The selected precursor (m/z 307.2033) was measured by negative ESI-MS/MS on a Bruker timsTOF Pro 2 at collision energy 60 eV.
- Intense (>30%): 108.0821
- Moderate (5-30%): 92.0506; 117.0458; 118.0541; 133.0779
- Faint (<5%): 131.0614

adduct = [M-H]-
fragments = 133.0779 C8H9N2-; 108.0821 C7H10N-; 92.0506 C6H6N-
formula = C17H28N2O3
rdbe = 5
groups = amide; alcohol
name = N-[(3-ethoxy-1-hydroxy-2,2-dimethylcyclobutyl)methyl]-2-(propan-2-yl)-1H-pyrrole-3-carboxamide
smiles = CCOC1CC(O)(CNC(=O)c2cc[nH]c2C(C)C)C1(C)C
